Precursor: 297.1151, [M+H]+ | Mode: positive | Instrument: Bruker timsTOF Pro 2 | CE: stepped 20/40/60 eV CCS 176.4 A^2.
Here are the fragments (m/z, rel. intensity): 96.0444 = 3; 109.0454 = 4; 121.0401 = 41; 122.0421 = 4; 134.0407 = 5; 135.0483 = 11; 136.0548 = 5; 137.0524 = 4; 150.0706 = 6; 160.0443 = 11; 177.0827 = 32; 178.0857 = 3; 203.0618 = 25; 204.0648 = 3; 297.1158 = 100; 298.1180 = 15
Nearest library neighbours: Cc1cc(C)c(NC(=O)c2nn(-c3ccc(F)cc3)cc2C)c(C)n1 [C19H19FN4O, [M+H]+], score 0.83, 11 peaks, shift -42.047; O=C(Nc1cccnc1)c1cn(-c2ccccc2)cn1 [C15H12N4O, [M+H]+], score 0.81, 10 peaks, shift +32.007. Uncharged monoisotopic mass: 296.1073. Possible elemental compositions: C18H17ClN2 (-0.7 ppm), C15H20O4S (-1.4 ppm), C16H13FN4O (+1.6 ppm), C13H19F3O2S (+6.9 ppm), C13H17FN4OS (-9.7 ppm); 35 CHNOPSFCl formulas within 10 ppm. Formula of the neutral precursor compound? C16H13FN4O. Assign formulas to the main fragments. 203.0618 C11H8FN2O+; 177.0827 C10H10FN2+; 160.0443 C9H5FN2+; 121.0401 C6H5N2O+; 109.0454 C7H6F+. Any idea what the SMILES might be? Cc1cc(C(=O)Nc2cccnc2)nn1-c1ccc(F)cc1.
